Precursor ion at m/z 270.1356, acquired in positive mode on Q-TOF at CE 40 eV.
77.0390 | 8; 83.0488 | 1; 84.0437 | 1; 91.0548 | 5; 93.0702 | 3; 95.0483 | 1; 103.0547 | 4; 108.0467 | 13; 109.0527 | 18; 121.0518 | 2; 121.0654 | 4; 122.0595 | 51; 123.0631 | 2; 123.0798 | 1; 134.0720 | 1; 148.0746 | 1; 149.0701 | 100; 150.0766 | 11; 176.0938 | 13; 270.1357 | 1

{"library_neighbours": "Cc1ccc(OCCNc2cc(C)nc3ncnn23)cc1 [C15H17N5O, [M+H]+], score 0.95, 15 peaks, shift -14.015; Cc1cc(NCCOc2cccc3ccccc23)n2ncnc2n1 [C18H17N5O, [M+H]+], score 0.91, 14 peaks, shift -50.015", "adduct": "[M+H]+", "candidate_formulas": "C6H17ClFN9 (+1.4 ppm), C11H16FN5O2 (-1.8 ppm), C14H15N5O (+2.5 ppm), C13H19NO5 (+7.4 ppm), C10H21ClFN3O2 (-8.6 ppm); 15 CHNOPSFCl formulas within 10 ppm", "formula": "C14H15N5O", "precursor_ion": "C14H16N5O+", "smiles": "Cc1cc(NCCOc2ccccc2)n2ncnc2n1"}
